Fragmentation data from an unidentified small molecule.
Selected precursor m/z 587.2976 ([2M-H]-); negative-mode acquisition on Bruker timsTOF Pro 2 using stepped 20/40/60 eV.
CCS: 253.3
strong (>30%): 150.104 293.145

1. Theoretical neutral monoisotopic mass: 294.1514
2. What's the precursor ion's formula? C28H43N8O2S2-
3. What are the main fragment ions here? 293.145 C14H21N4OS-; 150.104 C8H12N3-
4. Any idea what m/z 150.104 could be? C8H12N3-
5. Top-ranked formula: C14H22N4OS
6. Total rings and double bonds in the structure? 6
7. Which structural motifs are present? urea; thioether; pyrimidine
8. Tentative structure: CSC1(CNC(=O)Nc2cnc(C(C)(C)C)nc2)CC1
9. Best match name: 1-(2-tert-butylpyrimidin-5-yl)-3-{[1-(methylsulfanyl)cyclopropyl]methyl}urea
